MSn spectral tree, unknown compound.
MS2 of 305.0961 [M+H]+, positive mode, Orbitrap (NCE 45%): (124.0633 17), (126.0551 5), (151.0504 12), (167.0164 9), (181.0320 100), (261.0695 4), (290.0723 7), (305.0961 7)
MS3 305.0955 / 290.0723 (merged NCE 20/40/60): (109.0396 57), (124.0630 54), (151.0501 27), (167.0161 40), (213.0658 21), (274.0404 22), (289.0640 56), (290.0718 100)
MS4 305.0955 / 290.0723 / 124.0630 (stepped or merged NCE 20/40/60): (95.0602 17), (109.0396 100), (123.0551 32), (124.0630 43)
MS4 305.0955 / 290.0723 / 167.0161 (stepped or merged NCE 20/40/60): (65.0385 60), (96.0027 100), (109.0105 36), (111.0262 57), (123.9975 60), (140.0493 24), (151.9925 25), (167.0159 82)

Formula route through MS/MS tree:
C15H17N2O3S+, minus CH3 gives C14H14N2O3S+, minus C8H6O2S gives C6H8N2O+
C15H17N2O3S+, minus CH3 gives C14H14N2O3S+, minus C6H7N2O gives C8H7O2S+
FORMULA: C15H16N2O3S
SMILES: COc1ccc(NC(=O)c2ccc(SC)cc2OC)cn1
